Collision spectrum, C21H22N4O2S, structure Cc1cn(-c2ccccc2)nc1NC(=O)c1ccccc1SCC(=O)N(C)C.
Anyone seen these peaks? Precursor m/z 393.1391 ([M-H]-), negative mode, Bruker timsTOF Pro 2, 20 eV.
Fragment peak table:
[220.044, 100]; [172.089, 9]; [149.004, 5]
Collision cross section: 198.8
